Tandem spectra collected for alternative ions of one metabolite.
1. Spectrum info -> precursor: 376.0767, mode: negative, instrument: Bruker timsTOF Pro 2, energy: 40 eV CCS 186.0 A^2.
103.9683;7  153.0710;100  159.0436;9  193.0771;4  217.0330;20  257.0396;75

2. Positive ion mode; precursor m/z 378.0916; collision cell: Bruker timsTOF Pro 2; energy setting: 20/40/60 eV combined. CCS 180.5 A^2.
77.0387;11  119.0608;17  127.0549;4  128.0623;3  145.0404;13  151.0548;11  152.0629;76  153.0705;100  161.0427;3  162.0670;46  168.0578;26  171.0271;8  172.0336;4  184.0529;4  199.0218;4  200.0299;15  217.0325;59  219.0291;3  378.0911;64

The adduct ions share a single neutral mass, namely 377.0840 from 376.0767 as [M-H]-; 377.0843 from 378.0916 as [M+H]+.
1. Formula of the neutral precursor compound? C20H15N3O3S
2. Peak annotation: from the [M+H]+ precursor, 217.0325 C12H9O2S+; 162.0670 C8H8N3O+; 153.0705 C12H9+; 152.0629 C12H8+; 119.0608 C7H7N2+
3. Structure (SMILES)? O=S(=O)(Nc1nnc(-c2ccccc2)o1)c1ccccc1-c1ccccc1
